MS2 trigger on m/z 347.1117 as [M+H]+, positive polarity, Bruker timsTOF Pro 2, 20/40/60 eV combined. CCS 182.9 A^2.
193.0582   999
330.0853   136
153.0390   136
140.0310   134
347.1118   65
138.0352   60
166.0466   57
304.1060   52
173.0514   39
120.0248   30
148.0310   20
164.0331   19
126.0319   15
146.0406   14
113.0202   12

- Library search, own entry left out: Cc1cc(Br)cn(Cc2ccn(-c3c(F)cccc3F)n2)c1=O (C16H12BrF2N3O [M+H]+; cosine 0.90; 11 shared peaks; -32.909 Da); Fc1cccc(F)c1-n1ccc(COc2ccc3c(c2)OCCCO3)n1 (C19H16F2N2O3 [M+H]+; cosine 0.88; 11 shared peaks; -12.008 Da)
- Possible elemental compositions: C10H22N2O9S (-0.5 ppm), C17H13F3N4O (+0.8 ppm), C18H18O7 (-2.4 ppm); 94 CHNOPSFCl formulas within 10 ppm
- Formula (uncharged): C17H13F3N4O
- Proposed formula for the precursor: C17H14F3N4O+
- Exercise: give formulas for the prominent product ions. 330.0853 C17H11F3N3O+; 304.1060 C16H13F3N3+; 173.0514 C10H6FN2+; 138.0352 C7H5FNO+; 120.0248 C7H3FN+
- Suggested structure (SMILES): NC(=O)c1ccc(NCc2ccn(-c3c(F)cccc3F)n2)cc1F
